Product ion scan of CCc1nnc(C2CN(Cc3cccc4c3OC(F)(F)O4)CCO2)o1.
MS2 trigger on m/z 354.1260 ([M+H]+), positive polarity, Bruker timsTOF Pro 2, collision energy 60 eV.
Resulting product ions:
77.0386 : 66 = C6H5+; 105.0339 : 100 = C7H5O+; 109.0451 : 4 = C7H6F+; 117.0579 : 4 = C8H7N+; 171.0258 : 61 = C8H5F2O2+
CCS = 181.6
